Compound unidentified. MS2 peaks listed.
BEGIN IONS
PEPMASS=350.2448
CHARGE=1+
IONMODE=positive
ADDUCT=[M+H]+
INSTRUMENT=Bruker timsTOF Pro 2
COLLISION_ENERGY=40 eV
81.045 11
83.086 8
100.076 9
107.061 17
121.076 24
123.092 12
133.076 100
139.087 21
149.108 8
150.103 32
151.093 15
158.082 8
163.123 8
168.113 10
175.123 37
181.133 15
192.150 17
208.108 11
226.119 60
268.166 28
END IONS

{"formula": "C19H31N3O3", "smiles": "CC(C)n1cc(C2CN(C(=O)COC3CCCCC3)CC2CO)cn1"}
